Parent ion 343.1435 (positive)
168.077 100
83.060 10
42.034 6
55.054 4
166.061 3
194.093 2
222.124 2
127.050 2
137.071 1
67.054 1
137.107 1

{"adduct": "[M+H]+", "neutral_mass": "342.1362", "candidate_formulas": "C14H22N4O4S (+0.1 ppm), C14H28ClO5P (-0.2 ppm), C22H18N2O2 (-1.8 ppm), C9H23ClN8O2S (+2.6 ppm); 33 CHNOPSFCl formulas within 5 ppm", "formula": "C14H22N4O4S", "smiles": "Cn1cc(N2CCC(NS(=O)(=O)C3CC3)CC2)c(=O)n(C)c1=O", "instrument": "Orbitrap ID-X", "collision_energy": "NCE 60%"}
